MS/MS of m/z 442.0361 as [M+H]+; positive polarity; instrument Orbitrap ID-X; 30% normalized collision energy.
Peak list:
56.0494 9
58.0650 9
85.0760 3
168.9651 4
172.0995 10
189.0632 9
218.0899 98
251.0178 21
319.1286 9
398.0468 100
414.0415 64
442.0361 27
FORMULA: C18H15BrF3N3O2
GROUPS: amide; lactam; benzene ring; pyridine; piperazine; trifluoromethyl; aryl bromide
SMILES: O=C(Cc1ccccc1Br)N1CCN(c2ccnc(C(F)(F)F)c2)C(=O)C1
